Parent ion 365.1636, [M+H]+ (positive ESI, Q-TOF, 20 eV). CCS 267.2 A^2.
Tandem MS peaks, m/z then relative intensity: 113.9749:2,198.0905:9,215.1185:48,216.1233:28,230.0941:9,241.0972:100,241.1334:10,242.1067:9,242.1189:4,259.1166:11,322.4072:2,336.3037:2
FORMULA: C20H20N4O3
SMILES: COc1ccc(NC(=O)NCc2cccnc2OCc2ccccc2)cn1
